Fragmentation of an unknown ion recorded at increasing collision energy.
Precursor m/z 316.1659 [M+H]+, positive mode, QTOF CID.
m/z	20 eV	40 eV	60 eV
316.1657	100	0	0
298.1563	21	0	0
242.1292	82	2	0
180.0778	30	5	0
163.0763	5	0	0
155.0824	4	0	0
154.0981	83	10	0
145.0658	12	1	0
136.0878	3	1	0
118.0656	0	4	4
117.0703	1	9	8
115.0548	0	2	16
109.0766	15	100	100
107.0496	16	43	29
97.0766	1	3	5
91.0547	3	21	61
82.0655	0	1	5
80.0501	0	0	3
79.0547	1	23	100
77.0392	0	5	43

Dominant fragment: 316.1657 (C17H22N3O3+) at low energy, 109.0766 (C6H9N2+) at high energy.
Formula	C17H21N3O3
Smiles	Cc1cc(C)n(CC(=O)NC(c2ccccc2)C(C)C(=O)O)n1
